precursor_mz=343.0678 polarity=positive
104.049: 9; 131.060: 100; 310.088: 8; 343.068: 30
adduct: [M+H]+
formula: C16H14N4OS2
fragments: 131.060 C8H7N2+
smiles: Cc1cc2c(=O)n(C)c(SCc3nc4ccccc4[nH]3)nc2s1
instrument: Orbitrap ID-X
collision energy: stepped or merged NCE 20/30/60
